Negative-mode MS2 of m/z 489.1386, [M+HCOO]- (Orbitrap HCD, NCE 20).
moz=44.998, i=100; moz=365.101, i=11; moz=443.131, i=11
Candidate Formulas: C24H25FO5S (-0.6 ppm), C17H29ClO11 (+1.3 ppm), C12H28F3N4O6PS (-3.4 ppm); 135 CHNOPSFCl formulas within 5 ppm
Formula: C24H25FO5S
Fragments: 365.101 C22H18FO2S-
Class: Organic oxygen compounds > Organooxygen compounds > Carbohydrates and carbohydrate conjugates
Groups: alcohol, benzene ring, thiophene, aryl fluoride
Smiles: Cc1ccc(C2OC(CO)C(O)C(O)C2O)cc1Cc1ccc(-c2ccc(F)cc2)s1
Name: Canagliflozin
